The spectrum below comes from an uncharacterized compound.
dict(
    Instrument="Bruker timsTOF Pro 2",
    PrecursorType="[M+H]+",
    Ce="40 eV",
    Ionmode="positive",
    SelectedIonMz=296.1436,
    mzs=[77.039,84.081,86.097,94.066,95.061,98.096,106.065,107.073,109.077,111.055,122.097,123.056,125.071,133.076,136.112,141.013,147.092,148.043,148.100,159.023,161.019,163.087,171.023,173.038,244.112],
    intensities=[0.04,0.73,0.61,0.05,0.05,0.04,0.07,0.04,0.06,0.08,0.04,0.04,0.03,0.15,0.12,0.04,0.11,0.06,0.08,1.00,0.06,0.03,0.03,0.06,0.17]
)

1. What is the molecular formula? C14H21N3O2S
2. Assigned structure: CC#CCn1nc(C)c(S(=O)(=O)N2CCCCC2)c1C
